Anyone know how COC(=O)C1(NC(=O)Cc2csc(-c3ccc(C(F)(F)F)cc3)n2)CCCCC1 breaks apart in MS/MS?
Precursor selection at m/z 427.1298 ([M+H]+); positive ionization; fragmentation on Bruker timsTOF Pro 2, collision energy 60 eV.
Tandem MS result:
70.9951	20
79.0544	6	C6H7+
81.0699	29	C6H9+
98.0966	100	C6H12N+
109.0650	2	C7H9O+
141.0912	3	C8H13O2+
172.0370	4
242.0251	34
244.0235	2
270.0194	4	C12H7F3NOS+
Ion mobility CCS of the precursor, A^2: 199.4
